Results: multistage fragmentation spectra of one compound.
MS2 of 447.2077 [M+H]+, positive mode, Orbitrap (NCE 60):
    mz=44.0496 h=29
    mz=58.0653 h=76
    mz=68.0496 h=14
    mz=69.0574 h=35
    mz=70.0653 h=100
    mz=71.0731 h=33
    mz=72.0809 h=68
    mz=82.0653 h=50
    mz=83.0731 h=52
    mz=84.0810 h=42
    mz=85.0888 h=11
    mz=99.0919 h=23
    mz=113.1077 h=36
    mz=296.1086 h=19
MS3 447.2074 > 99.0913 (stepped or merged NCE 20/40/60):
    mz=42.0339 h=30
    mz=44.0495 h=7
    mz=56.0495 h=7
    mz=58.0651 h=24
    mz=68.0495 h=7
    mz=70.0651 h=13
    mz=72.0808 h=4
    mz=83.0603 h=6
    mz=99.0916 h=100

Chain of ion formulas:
C22H31N4O4S+ -(C17H20N2O4S)-> C5H11N2+
1. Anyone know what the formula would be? C22H30N4O4S
2. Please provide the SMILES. Cc1ccccc1OCCNC(=O)Nc1cccc(S(=O)(=O)N2CCCN(C)CC2)c1
